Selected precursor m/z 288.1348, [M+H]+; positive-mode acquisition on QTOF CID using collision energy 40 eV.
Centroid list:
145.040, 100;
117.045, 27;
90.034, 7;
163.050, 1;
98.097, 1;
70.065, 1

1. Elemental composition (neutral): C15H17N3O3
2. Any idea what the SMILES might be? CC(CN(C(=O)c1cn2ccccc2n1)C1CC1)C(=O)O
